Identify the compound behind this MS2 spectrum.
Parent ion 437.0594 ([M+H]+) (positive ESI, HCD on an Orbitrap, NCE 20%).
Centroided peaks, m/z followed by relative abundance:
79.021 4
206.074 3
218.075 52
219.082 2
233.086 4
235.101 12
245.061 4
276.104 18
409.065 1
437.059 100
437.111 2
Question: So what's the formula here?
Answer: C19H18Cl2N4O2S
Question: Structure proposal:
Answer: CSc1nnc(CNC(=O)COc2ccc(Cl)cc2Cl)n1-c1cccc(C)c1
